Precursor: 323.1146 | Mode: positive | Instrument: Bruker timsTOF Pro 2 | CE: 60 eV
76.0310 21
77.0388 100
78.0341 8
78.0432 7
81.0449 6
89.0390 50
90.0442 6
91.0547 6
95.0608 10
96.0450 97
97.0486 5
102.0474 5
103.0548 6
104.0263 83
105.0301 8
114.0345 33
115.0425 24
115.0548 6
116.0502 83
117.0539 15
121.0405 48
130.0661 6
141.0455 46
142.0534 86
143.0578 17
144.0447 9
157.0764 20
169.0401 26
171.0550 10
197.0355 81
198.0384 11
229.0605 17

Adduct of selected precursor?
[M+H]+
Candidate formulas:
C17H14N4O3 (+2.3 ppm), C12H23ClN4S2 (+6.4 ppm), C12H20FN2O5P (-6.4 ppm), C9H21F2N2O6P (-10.0 ppm); 62 CHNOPSFCl formulas within 10 ppm
Elemental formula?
C17H14N4O3
Major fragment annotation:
197.0355 C11H5N2O2+, 142.0534 C9H6N2+, 77.0388 C6H5+
Moieties:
ester, amide, methoxy, benzene ring, pyridine, pyrazole
Structure, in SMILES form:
C(=O)(Nc1ccncc1)c1cc(C(=O)OC)nn1-c1ccccc1
Compound:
methyl 1-phenyl-5-[(pyridin-4-yl)carbamoyl]-1H-pyrazole-3-carboxylate
